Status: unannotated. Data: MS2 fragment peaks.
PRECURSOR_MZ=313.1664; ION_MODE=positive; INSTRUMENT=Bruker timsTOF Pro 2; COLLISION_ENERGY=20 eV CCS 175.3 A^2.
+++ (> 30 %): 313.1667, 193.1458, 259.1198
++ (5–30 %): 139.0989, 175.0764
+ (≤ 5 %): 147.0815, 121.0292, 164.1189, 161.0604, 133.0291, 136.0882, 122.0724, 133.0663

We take [M+H]+, so the intact neutral weighs 313.1664 - 1.0073 = 312.1591 Da.
Taking C17H20N4O2 from the 30 candidates at 10 ppm (+1.6 ppm error, RDBE 10).
Given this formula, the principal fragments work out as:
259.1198 C13H15N4O2+, loss of C4H6
175.0764 C11H11O2+, loss of C6H10N4
147.0815 C10H11O+, loss of C7H10N4O
139.0989 C6H11N4+, loss of C11H10O2
121.0292 C7H5O2+, loss of C10H16N4
Annotation: O=C(NCc1nncn1C1CC1)c1ccccc1OCC1CC1, C17H20N4O2
